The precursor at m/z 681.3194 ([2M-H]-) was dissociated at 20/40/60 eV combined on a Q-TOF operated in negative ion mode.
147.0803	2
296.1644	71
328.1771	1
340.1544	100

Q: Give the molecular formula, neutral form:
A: C20H23NO4
Q: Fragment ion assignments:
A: 340.1544 C20H22NO4-, 296.1644 C19H22NO2-
Q: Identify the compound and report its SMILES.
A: COc1ccc(C2CCN(C(C(=O)O)c3cccc(OC)c3)C2)cc1
